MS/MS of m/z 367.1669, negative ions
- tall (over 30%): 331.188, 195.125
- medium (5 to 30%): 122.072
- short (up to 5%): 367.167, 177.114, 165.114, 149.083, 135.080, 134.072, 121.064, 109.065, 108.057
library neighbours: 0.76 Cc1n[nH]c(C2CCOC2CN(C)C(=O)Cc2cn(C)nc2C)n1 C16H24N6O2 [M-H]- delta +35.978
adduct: [M+Cl]-
candidate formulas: C21H29FS (+0.3 ppm), C16H24N6O2 (+4.3 ppm), C13H28ClF3N4 (+6.1 ppm), C11H24F4N6O (+8.2 ppm); 24 CHNOPSFCl formulas within 10 ppm
formula: C16H24N6O2
precursor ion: C16H24ClN6O2-
fragments: 331.188 C16H23N6O2-, 195.125 C9H15N4O-, 165.114 C8H13N4-, 122.072 C6H8N3-, 108.057 C5H6N3-
smiles: Cc1n[nH]c(C2CCOC2CN(C)C(=O)Cc2c(C)n[nH]c2C)n1
instrument: Bruker timsTOF Pro 2
collision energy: 20/40/60 eV combined
ccs: 180.7
